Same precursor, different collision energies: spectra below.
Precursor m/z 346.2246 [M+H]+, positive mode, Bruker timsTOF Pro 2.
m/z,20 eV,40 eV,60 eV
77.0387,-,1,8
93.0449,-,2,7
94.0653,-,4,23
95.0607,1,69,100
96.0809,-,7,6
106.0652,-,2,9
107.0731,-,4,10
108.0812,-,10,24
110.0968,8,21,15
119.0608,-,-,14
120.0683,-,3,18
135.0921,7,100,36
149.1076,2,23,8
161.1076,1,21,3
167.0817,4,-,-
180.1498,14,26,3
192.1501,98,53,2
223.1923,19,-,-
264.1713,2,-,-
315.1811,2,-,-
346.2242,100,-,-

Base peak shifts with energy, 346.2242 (C18H28N5O2+) first, then 95.0607 (C5H7N2+) at the top of the ramp.
Top-ranked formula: C18H27N5O2. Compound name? 3-[(furan-3-yl)methyl]-1-methyl-1-{[(2R,3S)-1-methyl-2-(1-methyl-1H-pyrazol-4-yl)piperidin-3-yl]methyl}urea. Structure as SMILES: CN(CC1CCCN(C)C1c1cnn(C)c1)C(=O)NCc1ccoc1.
